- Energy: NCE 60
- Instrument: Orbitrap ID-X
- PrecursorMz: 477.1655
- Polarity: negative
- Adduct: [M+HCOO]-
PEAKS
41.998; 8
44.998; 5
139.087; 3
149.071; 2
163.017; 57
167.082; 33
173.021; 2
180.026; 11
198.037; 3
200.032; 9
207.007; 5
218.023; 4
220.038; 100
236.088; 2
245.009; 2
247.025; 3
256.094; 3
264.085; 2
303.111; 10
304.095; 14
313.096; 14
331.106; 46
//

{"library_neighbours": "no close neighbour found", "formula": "C20H24F4N2O4", "precursor_ion": "C21H25F4N2O6-", "fragments": "44.998 CHO2-, 41.998 CNO-", "diagnostic_ions": "41.998 = cyanate", "smiles": "CC(C)(C)OC(=O)N1CCC(C(=O)NCC(=O)c2ccc(F)c(C(F)(F)F)c2)CC1"}
